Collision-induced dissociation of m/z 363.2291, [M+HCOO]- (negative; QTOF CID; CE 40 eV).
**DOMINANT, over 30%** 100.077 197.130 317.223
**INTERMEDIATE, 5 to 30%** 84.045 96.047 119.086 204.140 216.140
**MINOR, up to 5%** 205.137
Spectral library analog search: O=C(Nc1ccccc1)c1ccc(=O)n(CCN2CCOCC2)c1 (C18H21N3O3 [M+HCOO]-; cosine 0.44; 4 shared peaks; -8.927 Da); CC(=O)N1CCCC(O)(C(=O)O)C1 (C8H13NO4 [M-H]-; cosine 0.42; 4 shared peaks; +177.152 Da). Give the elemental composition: C19H30N2O2. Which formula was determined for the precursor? C20H31N2O4-. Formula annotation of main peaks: 317.223 C19H29N2O2-; 197.130 C10H17N2O2-; 100.077 C5H10NO-. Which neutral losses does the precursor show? CH2O2 (formic acid from the adduct) to 317.223. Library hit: 2,2-dimethyl-N-{2-[(3-methyl-3-phenylbutan-2-yl)carbamoyl]ethyl}propanamide. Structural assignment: CC(NC(=O)CCNC(=O)C(C)(C)C)C(C)(C)c1ccccc1.
